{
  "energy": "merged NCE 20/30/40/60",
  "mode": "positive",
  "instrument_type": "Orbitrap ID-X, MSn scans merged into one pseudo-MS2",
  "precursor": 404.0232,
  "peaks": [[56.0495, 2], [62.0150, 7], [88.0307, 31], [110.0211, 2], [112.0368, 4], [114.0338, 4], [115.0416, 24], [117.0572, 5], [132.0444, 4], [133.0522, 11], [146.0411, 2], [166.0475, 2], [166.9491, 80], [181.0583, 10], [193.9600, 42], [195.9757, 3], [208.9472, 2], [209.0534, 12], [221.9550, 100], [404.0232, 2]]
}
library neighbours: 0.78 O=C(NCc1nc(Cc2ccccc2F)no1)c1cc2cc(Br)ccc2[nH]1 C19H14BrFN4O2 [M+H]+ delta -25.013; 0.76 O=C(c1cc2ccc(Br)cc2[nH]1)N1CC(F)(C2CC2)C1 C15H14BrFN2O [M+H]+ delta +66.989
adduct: [M+H]+
formula: C15H13BrF3N3O2
smiles: O=C(NC1CCN(CC(F)(F)F)C1=O)c1[nH]c2ccccc2c1Br
